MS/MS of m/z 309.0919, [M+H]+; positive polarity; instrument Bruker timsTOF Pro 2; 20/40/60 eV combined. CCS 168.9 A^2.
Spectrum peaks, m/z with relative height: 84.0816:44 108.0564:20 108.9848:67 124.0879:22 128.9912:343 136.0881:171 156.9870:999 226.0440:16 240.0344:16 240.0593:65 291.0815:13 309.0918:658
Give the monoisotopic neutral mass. 308.0840. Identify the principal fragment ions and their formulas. 240.0593 C12H12ClFNO+, 156.9870 C7H3ClFO+, 128.9912 C6H3ClF+. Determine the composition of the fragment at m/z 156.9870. C7H3ClFO+. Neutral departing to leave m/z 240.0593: C2H3N3. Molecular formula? C14H14ClFN4O. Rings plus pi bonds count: 9. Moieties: amide; benzene ring; piperidine; aryl fluoride; aryl chloride. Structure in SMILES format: N1(C(=O)c2cc(Cl)ccc2F)CCCCC1c1nc[nH]n1.
